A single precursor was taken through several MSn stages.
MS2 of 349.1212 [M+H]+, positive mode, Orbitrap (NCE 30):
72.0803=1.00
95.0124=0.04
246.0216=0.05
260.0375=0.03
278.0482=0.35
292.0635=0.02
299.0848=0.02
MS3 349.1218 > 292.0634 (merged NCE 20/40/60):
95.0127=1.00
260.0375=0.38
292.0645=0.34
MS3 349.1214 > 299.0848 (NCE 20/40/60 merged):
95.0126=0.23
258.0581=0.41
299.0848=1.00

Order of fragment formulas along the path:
C17H21N2O4S+ -(C3H7N)-> C14H14NO4S+
C17H21N2O4S+ -(CH6O2)-> C16H15N2O2S+
formula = C17H20N2O4S
smiles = C1c2sc(NC(=O)c3ccco3)c(C(=O)OC)c2CCN1C(C)C
